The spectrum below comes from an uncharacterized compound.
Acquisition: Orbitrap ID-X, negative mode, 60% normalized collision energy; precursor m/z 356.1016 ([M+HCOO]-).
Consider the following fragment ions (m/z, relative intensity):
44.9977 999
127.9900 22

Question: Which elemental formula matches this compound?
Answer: C14H18ClN3O3
Question: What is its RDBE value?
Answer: 7
Question: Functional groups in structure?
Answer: amide, pyridine, piperidine, aryl chloride
Question: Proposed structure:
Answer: CC(=O)NCC(=O)N1CCC(Oc2ccncc2Cl)CC1
